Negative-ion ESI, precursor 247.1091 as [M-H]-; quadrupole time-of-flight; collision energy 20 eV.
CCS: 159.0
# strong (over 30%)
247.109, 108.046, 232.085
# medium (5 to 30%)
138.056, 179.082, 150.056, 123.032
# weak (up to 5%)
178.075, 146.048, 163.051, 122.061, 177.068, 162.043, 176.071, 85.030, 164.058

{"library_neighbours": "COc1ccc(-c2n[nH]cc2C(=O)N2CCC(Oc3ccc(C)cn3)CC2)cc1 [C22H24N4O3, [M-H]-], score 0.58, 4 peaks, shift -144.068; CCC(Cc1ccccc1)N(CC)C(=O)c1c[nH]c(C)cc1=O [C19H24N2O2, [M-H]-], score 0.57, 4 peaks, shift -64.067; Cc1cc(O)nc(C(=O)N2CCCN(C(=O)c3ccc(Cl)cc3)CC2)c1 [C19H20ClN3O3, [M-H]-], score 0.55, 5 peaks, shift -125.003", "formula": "C13H16N2O3", "fragments": "232.085 C12H12N2O3-, 179.082 C9H11N2O2-, 150.056 C8H8NO2-, 138.056 C7H8NO2-, 108.046 C6H6NO-", "neutral_losses": "CH3 (a methyl radical) to 232.085", "smiles": "Cc1cc(O)nc(C(=O)N2CC(O)(C3CC3)C2)c1"}
